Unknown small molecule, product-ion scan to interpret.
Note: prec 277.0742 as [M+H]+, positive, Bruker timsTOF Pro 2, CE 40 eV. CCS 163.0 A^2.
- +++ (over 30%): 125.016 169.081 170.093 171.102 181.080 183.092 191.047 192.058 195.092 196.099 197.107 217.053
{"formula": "C14H13ClN2O2", "smiles": "Cc1ccc(-n2ncc(C(=O)O)c2C2CC2)cc1Cl"}
